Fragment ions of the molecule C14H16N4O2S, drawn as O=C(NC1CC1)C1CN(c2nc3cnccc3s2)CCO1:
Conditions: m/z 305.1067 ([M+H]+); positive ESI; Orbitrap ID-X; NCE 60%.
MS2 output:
mass_to_charge = { 137.017,139.050,151.020,151.032,164.028,165.035,178.043,305.107 };
i = { 9,11,12,12,100,26,25,14 };
ann = ["C6H5N2S+","C6H7N2O2+","C6H5N3S+","","C7H6N3S+","C7H7N3S+","C8H8N3S+","C14H17N4O2S+"]
